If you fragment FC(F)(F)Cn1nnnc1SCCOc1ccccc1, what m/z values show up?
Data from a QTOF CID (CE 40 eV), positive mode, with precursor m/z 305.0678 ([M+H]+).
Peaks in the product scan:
m_z:77.039, height:1.00, annotation:C6H5+
m_z:121.065, height:0.72, annotation:C8H9O+
m_z:93.070, height:0.56, annotation:C7H9+
m_z:68.995, height:0.53, annotation:CF3+
m_z:91.055, height:0.52, annotation:C7H7+
m_z:125.006, height:0.46
m_z:137.033, height:0.44
m_z:103.055, height:0.38, annotation:C8H7+
